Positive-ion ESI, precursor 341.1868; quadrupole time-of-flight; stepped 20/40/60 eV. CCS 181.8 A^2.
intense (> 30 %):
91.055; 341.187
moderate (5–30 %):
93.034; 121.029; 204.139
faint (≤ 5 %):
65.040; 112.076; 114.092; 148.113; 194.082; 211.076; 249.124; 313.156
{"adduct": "[M+H]+", "formula": "C20H24N2O3", "smiles": "O=C(NCC1CN(Cc2ccccc2)CCCO1)c1cccc(O)c1"}
